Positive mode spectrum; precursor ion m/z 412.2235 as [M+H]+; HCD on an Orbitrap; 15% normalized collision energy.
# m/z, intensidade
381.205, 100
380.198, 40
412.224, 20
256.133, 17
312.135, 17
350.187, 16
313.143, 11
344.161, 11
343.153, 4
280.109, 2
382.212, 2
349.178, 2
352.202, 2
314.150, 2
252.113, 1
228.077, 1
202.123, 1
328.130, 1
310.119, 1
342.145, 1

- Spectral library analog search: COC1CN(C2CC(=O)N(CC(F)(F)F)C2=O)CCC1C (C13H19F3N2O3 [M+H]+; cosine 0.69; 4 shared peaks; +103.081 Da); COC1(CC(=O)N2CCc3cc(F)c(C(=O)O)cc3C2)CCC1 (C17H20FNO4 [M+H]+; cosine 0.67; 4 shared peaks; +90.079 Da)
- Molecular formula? C23H29N3O4
- Assign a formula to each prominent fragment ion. 381.205 C22H27N3O3+; 380.198 C22H26N3O3+; 350.187 C21H24N3O2+; 344.161 C18H22N3O4+; 343.153 C18H21N3O4+; 312.135 C17H18N3O3+; 256.133 C16H18NO2+
- Chemical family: Organoheterocyclic compounds > Indoles and derivatives > Pyridoindoles
- Structure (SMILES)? C=CC(C)(C)C12C=C(OC)C(=O)N3C(C(C)C)C(=O)NC31N(OC)c1ccccc12
